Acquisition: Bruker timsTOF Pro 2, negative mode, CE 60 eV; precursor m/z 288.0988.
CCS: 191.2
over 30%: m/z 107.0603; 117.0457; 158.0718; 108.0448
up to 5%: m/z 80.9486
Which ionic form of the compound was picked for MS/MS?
[M-H]-
Monoisotopic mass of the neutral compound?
289.1063
What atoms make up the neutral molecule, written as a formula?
C14H15N3O4
State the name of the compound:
1-[3-(2-ethoxyacetamido)phenyl]-1H-pyrazole-3-carboxylic acid
Give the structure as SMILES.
CCOCC(=O)Nc1cccc(-n2ccc(C(=O)O)n2)c1
